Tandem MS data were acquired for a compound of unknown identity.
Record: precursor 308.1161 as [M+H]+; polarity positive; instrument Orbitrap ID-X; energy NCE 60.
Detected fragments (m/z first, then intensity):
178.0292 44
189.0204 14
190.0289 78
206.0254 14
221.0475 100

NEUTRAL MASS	307.1088
FORMULA	C15H18ClN3O2
SMILES	COc1ccc2ncc(Cl)c(NCC(C)(C)C(N)=O)c2c1
